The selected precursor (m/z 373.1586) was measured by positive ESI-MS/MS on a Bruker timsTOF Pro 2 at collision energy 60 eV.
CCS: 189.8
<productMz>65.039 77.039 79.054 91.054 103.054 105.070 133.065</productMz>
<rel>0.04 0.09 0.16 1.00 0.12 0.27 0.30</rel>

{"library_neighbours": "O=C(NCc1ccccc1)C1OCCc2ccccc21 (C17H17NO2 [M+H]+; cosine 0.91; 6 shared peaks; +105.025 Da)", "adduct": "[M+H]+", "candidate_formulas": "C20H24N2O3S (+1.5 ppm), C14H27Cl2FN4O2 (+4.9 ppm), C13H24F3N4O3P (-6.7 ppm), C13H29N2O6PS (+7.9 ppm), C15H22F2N6OS (-8.2 ppm); 95 CHNOPSFCl formulas within 10 ppm", "formula": "C20H24N2O3S", "fragments": "133.065 C9H9O+; 105.070 C8H9+; 103.054 C8H7+; 91.054 C7H7+; 79.054 C6H7+", "name": "1-(4-ethylbenzoyl)-4-phenylmethanesulfonylpiperazine", "smiles": "CCc1ccc(C(=O)N2CCN(S(=O)(=O)Cc3ccccc3)CC2)cc1"}
